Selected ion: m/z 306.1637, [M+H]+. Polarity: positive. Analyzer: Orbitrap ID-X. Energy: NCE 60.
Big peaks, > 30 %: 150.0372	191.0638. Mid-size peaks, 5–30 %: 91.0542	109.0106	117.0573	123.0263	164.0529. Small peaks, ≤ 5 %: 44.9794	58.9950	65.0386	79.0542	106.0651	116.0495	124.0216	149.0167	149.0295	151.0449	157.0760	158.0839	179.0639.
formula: C16H23N3OS
groups: secondary amine; thiophene; pyrimidine
smiles: O1CCCCC1CNCc1sc2nc(C)nc(C)c2c1C
